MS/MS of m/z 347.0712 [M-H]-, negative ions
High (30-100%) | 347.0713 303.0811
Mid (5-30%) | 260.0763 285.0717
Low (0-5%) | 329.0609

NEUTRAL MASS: 348.0780
FORMULA: C16H16N2O5S
FRAGMENTS: 303.0811 C15H15N2O3S-; 285.0717 C15H13N2O2S-; 260.0763 C14H14NO2S-
SMILES: Cc1cccc(NS(=O)(=O)c2ccc(C(=O)O)c(C)c2)c1C(N)=O
NAME: 4-[(2-carbamoyl-3-methylphenyl)sulfamoyl]-2-methylbenzoic acid
INSTRUMENT: Bruker timsTOF Pro 2
COLLISION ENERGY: 20 eV
CCS: 168.3
